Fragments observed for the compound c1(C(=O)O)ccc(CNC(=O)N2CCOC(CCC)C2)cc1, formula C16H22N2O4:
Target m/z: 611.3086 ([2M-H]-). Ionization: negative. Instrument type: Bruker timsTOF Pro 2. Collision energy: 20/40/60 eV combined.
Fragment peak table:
S [above 30% of base peak] | 305.1509 [C16H21N2O4-]
M [5-30%] | 261.1612 [C15H21N2O2-]
W [below 5%] | 171.1139 [C8H15N2O2-], 128.1080 [C7H14NO-]
